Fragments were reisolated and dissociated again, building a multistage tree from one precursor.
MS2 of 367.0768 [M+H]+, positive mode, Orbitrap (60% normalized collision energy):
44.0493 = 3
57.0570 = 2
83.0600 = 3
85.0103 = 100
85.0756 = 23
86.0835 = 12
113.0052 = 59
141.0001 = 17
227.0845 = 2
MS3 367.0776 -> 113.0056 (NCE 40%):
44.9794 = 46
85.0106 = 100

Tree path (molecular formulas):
C16H19N2O4S2+ -(C11H14N2O3S)-> C5H5OS+
Elemental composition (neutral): C16H18N2O4S2
What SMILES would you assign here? O=C(O)C(c1ccsc1)N1CCN(S(=O)(=O)c2ccccc2)CC1
